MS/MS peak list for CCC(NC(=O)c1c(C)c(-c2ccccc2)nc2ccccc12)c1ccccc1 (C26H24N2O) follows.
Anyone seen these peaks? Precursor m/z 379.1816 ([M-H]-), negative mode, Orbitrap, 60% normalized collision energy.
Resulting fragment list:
<mz>216.0811 203.0733 218.0965</mz>
<abundance>100 31 19</abundance>
<ann>"C16H10N-" "C15H9N-" "C16H12N-"</ann>
